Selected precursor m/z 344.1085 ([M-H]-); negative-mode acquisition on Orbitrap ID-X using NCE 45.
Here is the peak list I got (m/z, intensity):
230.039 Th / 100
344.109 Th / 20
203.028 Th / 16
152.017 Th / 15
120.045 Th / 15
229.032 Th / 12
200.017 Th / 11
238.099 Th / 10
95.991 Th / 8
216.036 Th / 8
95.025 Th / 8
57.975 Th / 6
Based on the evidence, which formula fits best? C17H19N3O3S. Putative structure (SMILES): O(CC)C(=O)CCCSc1ccc(NC(=O)c2ccccc2)nn1.
